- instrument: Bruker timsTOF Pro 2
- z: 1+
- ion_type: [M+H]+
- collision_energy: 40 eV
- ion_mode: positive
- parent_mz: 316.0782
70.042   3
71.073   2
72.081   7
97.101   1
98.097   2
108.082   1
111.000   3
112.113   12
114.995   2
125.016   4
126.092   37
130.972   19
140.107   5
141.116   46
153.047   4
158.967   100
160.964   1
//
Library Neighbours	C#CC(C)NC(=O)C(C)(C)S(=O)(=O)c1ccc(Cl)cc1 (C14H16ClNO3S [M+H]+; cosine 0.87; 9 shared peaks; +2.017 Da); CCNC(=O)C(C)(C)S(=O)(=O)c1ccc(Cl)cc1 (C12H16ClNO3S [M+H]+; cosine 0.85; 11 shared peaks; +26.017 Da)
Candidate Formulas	C15H13F4NS (+1.4 ppm), C14H18ClNO3S (+4.2 ppm), C15H11ClFN5 (+7.1 ppm), C14H15F2NO3S (-10.0 ppm); 60 CHNOPSFCl formulas within 10 ppm
Formula	C14H18ClNO3S
Fragments	158.967 C6H4ClOS+, 141.116 C8H15NO+, 140.107 C8H14NO+, 130.972 C5H4ClS+, 126.092 C7H12NO+, 125.016 C7H6Cl+, 112.113 C7H14N+, 72.081 C4H10N+
Rdbe	6
Smiles	C=C(C)CNC(=O)C(C)(C)S(=O)(=O)c1ccc(Cl)cc1
